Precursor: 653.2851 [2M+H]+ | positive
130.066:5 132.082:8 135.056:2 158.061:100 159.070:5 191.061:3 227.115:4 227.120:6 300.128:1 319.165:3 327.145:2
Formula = C17H18N4O3
Rdbe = 11
Groups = amide; benzene ring; indole; pyrazole
Smiles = n1(C)ccc2c(C(=O)NC3COCC3Oc3cn[nH]c3)cccc21
Instrument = Bruker timsTOF Pro 2
Collision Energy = 60 eV
Ccs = 237.3
